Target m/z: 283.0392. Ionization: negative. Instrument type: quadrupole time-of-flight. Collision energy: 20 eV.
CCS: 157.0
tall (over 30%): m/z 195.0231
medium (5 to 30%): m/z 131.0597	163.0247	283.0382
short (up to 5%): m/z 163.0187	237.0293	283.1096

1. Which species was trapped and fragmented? [M-H]-
2. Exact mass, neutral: 284.0467
3. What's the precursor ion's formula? C11H11N2O5S-
4. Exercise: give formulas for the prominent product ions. 195.0231 C8H7N2O2S-
5. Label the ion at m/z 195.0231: C8H7N2O2S-
6. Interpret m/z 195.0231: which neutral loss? C3H4O3
7. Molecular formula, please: C11H12N2O5S
8. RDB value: 7
9. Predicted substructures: carboxylic acid, alcohol, nitrile, sulfonamide, benzene ring
10. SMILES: Cc1cc(C#N)ccc1S(=O)(=O)NCC(O)C(=O)O
